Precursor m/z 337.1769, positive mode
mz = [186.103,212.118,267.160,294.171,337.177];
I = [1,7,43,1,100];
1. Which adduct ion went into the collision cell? [M+H]+
2. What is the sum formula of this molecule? C18H20N6O
3. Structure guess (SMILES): Cc1ccccc1-c1ccc(N2CCN(Cc3nnco3)CC2)nn1
4. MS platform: Orbitrap ID-X
5. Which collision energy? NCE 20%
